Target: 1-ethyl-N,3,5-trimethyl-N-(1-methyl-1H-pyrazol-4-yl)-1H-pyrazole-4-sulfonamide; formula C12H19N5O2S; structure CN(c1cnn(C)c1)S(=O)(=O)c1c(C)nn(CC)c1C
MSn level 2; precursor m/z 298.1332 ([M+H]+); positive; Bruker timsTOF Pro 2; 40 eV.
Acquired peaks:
dominant, above 30% of base peak	189.069 [C7H13N2O2S+]	125.108 [C7H13N2+]	124.100 [C7H12N2+]	109.077 [C6H9N2+]	97.076 [C5H9N2+]
intermediate, 5-30%	172.066	110.072 [C5H8N3+]	108.081 [C7H10N+]	96.069 [C5H8N2+]	95.061 [C5H7N2+]
minor, below 5%	171.059 [C7H11N2OS+]	161.039 [C5H9N2O2S+]	143.028 [C5H7N2OS+]	123.092 [C7H11N2+]	83.061 [C4H7N2+]	69.046 [C3H5N2+]
Ion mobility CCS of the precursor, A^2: 165.7
